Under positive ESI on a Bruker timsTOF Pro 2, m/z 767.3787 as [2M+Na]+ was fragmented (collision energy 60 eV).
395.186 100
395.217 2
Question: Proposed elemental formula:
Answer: C20H25FN4O2
